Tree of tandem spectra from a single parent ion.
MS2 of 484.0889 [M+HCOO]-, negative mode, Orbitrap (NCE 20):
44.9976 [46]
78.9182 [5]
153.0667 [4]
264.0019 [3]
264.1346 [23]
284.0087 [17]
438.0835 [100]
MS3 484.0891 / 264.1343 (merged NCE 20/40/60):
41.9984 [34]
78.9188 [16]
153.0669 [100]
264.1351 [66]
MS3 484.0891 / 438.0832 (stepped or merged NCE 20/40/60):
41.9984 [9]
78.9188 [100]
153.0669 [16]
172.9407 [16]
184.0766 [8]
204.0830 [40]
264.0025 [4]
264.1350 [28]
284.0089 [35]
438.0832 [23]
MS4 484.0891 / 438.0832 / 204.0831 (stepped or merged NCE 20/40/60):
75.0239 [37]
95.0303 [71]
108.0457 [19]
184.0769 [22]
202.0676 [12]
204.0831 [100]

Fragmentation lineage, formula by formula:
C20H24BrFN3O5-, minus C7H6BrFO2 gives C13H18N3O3-
C20H24BrFN3O5-, minus CH2O2 gives C19H22BrFN3O3-, minus C7H11BrN2O2 gives C12H11FNO-
Formula: C19H23BrFN3O3
Smiles: CC1CCNC(=O)C1NC(=O)C1CCCCN1C(=O)c1ccc(Br)c(F)c1
